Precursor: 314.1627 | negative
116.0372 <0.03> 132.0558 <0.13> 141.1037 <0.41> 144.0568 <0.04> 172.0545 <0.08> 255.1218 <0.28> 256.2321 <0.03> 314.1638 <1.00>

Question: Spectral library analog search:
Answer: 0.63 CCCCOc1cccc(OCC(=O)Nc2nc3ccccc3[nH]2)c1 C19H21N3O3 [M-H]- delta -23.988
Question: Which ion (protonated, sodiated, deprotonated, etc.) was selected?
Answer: [M-H]-
Question: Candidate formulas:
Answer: C16H21N5O2 (+1.4 ppm), C11H24F3N5S (-1.5 ppm), C11H22ClN9 (+4.1 ppm), C11H27FN3O4P (-7.4 ppm), C10H26ClN5O4 (+8.4 ppm); 24 CHNOPSFCl formulas within 10 ppm
Question: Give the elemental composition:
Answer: C16H21N5O2
Question: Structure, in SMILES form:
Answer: c1ccn(-c2cnn(CC(=O)N3CCCC(NC(C)=O)C3)c2)c1
Question: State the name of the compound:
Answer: N-(1-{2-[4-(1H-pyrrol-1-yl)-1H-pyrazol-1-yl]acetyl}piperidin-3-yl)acetamide
Question: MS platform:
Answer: Bruker timsTOF Pro 2
Question: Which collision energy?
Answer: 20/40/60 eV combined
Question: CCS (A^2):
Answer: 176.8
